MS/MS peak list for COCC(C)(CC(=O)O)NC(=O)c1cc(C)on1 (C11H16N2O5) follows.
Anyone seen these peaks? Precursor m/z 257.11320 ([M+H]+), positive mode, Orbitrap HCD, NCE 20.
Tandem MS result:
# low abundance (<5%)
71.04910	96.04436	128.03426	142.04996	179.08188	207.07689
# less abundant (5-30%)
127.05027	165.06610	225.08754	239.10306
# abundant (>30%)
99.04408	113.05975
